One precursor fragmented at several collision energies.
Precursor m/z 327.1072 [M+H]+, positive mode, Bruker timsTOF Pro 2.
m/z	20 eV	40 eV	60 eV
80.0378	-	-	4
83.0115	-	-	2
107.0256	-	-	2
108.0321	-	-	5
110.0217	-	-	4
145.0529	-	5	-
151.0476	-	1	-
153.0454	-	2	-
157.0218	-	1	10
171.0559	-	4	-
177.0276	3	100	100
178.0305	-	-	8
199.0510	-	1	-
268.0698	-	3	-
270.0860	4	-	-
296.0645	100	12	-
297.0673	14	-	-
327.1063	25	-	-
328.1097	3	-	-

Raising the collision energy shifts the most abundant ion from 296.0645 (C13H9F3N3O2+) to 177.0276 (C6H4F3N2O+).
{"formula": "C14H13F3N4O2", "smiles": "N(C)C(=O)c1cccc(NC(=O)c2cnn(CC(F)(F)F)c2)c1", "name": "N-[3-(methylcarbamoyl)phenyl]-1-(2,2,2-trifluoroethyl)-1H-pyrazole-4-carboxamide"}
